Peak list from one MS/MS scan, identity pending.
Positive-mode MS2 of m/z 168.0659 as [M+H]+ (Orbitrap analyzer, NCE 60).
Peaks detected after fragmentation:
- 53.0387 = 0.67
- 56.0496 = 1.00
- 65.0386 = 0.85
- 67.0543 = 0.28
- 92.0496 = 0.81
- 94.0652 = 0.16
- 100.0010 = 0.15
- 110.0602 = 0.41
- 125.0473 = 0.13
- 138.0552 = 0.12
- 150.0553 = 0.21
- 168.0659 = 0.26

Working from [M+H]+: M = 168.0659 - 1.0073 = 167.0586 Da.
Candidates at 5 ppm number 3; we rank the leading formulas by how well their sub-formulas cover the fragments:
C8H9NO3 +2.3 ppm, 97%
C6H11F2NS +3.6 ppm, 41%
C5H10FNO4 -4.6 ppm, 21%
m/z 110.0602 fits C8H9NO3 (as C6H8NO+) and rules out C6H11F2NS.
C8H9NO3 was retained as the molecular formula: +2.3 ppm, RDBE 5, best fragment agreement.
Observed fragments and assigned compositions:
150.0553 C8H8NO2+, loss of water (H2O)
138.0552 C7H8NO2+, loss of formaldehyde (CH2O)
125.0473 C6H7NO2+, loss of C2H3O
110.0602 C6H8NO+, loss of C2H2O2
94.0652 C6H8N+, loss of C2H2O3
92.0496 C6H6N+, loss of C2H4O3
Compound: Cc1ccc(C(=O)O)c(=O)n1C; Formula: C8H9NO3
